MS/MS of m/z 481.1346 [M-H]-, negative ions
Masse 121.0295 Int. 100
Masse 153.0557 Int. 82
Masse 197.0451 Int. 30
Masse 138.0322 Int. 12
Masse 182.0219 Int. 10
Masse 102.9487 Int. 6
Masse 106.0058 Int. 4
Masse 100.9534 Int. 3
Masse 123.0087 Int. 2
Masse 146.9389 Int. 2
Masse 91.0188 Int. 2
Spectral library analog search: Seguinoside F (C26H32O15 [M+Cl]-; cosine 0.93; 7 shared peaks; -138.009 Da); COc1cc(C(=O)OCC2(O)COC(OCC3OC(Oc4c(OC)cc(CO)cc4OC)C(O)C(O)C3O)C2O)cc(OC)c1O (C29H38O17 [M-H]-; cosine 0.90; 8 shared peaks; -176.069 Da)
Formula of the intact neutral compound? C22H26O12
Give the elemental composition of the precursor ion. C22H25O12-
Class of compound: Tannins / Hydrolyzable tannins
Annotation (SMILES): COc1cc(C(=O)OCc2ccc(OC3OC(CO)C(O)C(O)C3O)c(O)c2)cc(OC)c1O
Instrument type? Orbitrap ID-X
CE: NCE 60
